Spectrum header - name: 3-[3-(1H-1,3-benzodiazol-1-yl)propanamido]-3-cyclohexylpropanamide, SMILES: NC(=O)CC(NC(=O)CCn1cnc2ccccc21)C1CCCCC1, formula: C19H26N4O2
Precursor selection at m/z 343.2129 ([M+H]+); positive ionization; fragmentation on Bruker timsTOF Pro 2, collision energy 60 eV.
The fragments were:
67.055/4
72.045/3
77.039/8
81.070/4
91.055/47
93.070/29
95.086/100
104.050/4
109.102/12
112.113/10
119.061/69
119.086/12
131.061/31
132.068/9
137.096/6
145.040/10
166.123/3
172.087/9
173.071/6
191.082/4
Collision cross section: 184.1
